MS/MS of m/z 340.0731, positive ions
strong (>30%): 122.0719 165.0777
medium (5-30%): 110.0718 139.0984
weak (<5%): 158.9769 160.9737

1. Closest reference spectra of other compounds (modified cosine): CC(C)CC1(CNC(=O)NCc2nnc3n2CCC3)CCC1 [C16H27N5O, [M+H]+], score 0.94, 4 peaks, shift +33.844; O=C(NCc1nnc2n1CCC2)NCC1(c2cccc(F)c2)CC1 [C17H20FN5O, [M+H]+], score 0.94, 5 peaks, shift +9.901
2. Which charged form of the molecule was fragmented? [M+H]+
3. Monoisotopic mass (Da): 339.0654
4. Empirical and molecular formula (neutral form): C14H15Cl2N5O
5. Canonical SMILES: O=C(NCc1ccc(Cl)cc1Cl)NCc1nnc2n1CCC2
6. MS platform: Bruker timsTOF Pro 2
7. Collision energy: 40 eV
8. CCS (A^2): 180.1
